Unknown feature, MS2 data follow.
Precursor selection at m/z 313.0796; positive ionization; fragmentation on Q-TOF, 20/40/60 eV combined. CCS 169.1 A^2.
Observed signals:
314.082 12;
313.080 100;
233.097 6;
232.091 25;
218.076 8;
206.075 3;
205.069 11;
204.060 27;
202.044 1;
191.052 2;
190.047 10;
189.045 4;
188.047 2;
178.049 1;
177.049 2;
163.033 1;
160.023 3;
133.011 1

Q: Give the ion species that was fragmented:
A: [M+H]+
Q: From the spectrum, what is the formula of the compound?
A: C12H16N4O2S2
Q: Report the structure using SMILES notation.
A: C1CCCc2sc3ncnc(NCCS(N)(=O)=O)c3c21
